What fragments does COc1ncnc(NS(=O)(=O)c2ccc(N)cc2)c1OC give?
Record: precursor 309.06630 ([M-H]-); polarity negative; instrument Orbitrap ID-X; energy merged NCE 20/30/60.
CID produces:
tall at m/z 309.06542; 294.04197; 279.01858; 215.05685; 156.01221.
medium at m/z 251.02381; 230.08013; 229.07241; 138.03062; 92.05017; 63.96202; 41.99808.
short at m/z 196.01856; 132.05649.
